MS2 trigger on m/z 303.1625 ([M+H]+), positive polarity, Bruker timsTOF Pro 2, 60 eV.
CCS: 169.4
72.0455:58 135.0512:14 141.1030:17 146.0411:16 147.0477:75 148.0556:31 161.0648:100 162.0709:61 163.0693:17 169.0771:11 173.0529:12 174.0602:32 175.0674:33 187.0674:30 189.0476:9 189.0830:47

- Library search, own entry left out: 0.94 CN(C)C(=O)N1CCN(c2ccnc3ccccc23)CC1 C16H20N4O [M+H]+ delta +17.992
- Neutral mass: 302.1543
- Which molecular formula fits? C16H19FN4O
- Fragmentation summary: 189.0830 C11H10FN2+, 187.0674 C11H8FN2+, 175.0674 C10H8FN2+, 174.0602 C10H7FN2+, 148.0556 C9H7FN+, 147.0477 C9H6FN+, 141.1030 C7H13N2O+, 72.0455 C3H6NO+
- Key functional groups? urea; benzene ring; pyridine; piperazine; aryl fluoride
- Suggested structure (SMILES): CN(C)C(=O)N1CCN(c2ccnc3cc(F)ccc23)CC1
